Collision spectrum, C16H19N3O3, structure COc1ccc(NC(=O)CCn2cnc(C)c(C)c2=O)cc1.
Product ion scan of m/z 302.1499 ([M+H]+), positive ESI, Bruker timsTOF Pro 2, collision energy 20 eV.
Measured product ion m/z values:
122.0605:5 124.0763:3 125.0717:19 150.0555:3 178.0867:56 179.0825:45 302.1504:100
CCS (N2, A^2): 176.2
